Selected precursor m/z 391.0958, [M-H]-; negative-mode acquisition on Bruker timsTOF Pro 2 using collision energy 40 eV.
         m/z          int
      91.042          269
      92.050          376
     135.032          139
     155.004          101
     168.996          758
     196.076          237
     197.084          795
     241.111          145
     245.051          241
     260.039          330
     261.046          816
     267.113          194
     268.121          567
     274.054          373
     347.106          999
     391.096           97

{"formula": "C18H20N2O6S", "smiles": "COc1ccc(CCNC(C)=O)cc1S(=O)(=O)Nc1cccc(C(=O)O)c1"}
